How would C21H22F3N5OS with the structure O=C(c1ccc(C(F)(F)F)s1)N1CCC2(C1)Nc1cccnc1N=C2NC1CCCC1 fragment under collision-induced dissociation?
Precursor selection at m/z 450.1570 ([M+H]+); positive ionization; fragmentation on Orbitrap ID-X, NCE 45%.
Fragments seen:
160.0867 100
365.0671 44
450.1558 42
170.0712 26
187.0977 25
186.0900 21
355.0828 18
178.9773 18
241.1446 15
382.0938 11
173.0821 9
146.0711 9
120.0555 4
347.0565 4
255.1605 3
185.0822 3
